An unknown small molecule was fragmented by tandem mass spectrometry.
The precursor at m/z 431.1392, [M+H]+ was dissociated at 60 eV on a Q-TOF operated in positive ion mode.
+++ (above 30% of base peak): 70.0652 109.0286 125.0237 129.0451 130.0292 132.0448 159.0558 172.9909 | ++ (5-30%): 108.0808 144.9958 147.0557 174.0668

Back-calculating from [M+H]+, 431.1392 - 1.0073 yields a neutral mass of 430.1319 Da.
Formula: C20H22N4O5S, +1.9 ppm, RDBE 12 (one of 241 candidates at 10 ppm).
Going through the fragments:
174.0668 C9H8N3O+, loss of C11H15NO4S
172.9909 C6H5O4S+, loss of C14H18N4O
159.0558 C9H7N2O+, loss of C11H16N2O4S
132.0448 C8H6NO+, loss of C12H17N3O4S
130.0292 C8H4NO+, loss of C12H19N3O4S
129.0451 C8H5N2+, loss of C12H18N2O5S
109.0286 C6H5O2+, loss of C14H18N4O3S
108.0808 C7H10N+, loss of C13H13N3O5S
70.0652 C4H8N+, loss of C16H15N3O5S; pyrrolinium (proline/pyrrolidine immonium)
Result: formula C20H22N4O5S, SMILES Cc1oc(C(=O)N(C)Cc2nc3ccccc3c(=O)[nH]2)cc1S(=O)(=O)N1CCCC1
